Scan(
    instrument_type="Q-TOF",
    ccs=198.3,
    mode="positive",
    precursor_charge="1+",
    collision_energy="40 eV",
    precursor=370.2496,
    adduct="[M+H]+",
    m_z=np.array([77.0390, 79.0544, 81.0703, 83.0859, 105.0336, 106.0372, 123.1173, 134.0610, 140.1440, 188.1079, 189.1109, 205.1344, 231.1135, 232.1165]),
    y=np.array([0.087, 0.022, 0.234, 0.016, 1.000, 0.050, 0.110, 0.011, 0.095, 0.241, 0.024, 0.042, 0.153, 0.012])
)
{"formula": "C22H31N3O2", "smiles": "O=C(NC1CCN(C(=O)c2ccccc2)CC1)NC1CC1C1CCCCC1"}
